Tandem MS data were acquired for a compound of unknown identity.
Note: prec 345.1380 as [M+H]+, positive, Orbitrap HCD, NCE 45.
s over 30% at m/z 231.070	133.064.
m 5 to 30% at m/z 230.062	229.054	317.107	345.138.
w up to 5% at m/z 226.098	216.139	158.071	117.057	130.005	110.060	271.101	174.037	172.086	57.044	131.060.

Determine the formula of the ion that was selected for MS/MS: C17H21N4O2S+
Neutral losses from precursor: C2H4 (ethylene) to 317.107
Best-fit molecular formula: C17H20N4O2S
Double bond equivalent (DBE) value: 10
Structure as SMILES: CCOC(=O)C(CC)Sc1nnc(-c2c[nH]c3ccccc23)n1C
